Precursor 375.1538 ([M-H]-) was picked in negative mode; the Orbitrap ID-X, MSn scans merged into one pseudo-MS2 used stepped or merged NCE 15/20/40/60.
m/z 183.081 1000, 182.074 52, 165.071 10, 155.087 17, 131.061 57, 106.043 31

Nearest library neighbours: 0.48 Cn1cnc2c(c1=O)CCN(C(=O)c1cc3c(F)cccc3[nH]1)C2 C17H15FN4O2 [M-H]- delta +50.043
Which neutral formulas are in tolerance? C23H24N2OS (+0.4 ppm), C18H27F2O4P (-1.1 ppm), C12H21FN8O5 (-2.2 ppm), C12H24ClF3N6O2 (+2.5 ppm), C11H28N4O8S (-4.5 ppm); 51 CHNOPSFCl formulas within 5 ppm
Suggest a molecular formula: C23H24N2OS
What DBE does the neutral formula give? 13
Substructures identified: aniline nitrogen; thiol; benzene ring
Predicted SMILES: Cc1ccccc1NC(S)=NCCOc1ccccc1Cc1ccccc1
